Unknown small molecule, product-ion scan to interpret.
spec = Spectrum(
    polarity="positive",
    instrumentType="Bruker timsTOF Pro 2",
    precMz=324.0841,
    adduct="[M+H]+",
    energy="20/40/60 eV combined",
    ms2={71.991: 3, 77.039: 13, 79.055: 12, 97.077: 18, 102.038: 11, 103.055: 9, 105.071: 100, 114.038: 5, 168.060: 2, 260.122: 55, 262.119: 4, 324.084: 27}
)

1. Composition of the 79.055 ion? C6H7+
2. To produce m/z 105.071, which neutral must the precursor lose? C6H9N3O2S2
3. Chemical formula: C14H17N3O2S2
4. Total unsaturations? 8
5. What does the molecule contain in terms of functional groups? aniline nitrogen; benzene ring; pyrrolidine
6. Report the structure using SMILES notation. Cc1cccc(CS(=O)(=O)c2nnc(N3CCCC3)s2)c1
7. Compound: 2-[(3-methylphenyl)methanesulfonyl]-5-(pyrrolidin-1-yl)-1,3,4-thiadiazole
